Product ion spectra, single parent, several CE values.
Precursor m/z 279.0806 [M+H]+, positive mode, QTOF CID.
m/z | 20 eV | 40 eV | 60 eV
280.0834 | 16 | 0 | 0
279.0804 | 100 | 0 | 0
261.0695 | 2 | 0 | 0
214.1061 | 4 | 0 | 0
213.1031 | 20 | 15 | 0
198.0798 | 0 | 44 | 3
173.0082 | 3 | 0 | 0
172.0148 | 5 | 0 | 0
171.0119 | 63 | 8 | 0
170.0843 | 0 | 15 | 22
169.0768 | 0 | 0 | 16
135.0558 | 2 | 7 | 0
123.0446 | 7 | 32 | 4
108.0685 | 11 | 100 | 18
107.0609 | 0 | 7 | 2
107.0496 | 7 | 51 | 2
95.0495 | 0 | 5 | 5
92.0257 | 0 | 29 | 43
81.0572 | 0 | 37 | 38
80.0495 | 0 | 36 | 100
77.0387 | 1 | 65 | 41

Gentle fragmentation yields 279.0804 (C13H15N2O3S+) as the main ion, while stronger fragmentation makes 80.0495 (C5H6N+) the main ion.
Q: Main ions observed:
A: 171.0119 C7H7O3S+, 108.0685 C6H8N2+, 107.0496 C7H7O+, 92.0257 C6H4O+, 80.0495 C5H6N+, 77.0387 C6H5+
Q: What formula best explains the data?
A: C13H14N2O3S
Q: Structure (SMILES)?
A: COc1ccc(S(=O)(=O)Nc2cc(C)ccn2)cc1
